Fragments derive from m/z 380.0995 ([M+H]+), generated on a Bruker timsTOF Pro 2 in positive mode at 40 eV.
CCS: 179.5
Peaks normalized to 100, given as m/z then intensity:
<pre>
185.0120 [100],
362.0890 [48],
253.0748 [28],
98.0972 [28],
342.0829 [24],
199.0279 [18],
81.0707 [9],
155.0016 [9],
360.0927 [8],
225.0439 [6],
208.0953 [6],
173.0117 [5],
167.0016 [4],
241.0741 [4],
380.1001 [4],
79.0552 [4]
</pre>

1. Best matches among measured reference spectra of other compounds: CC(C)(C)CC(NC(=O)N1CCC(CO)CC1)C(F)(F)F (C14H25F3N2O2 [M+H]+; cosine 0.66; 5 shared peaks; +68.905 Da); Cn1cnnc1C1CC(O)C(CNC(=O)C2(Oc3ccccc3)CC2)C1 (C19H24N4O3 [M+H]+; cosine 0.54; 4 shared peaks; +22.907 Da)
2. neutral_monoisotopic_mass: 379.0911
3. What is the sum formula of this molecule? C15H17ClF3N3O3
4. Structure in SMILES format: O=C(CC(F)(F)F)NCC1CCCN(c2ncc(C(=O)O)cc2Cl)C1
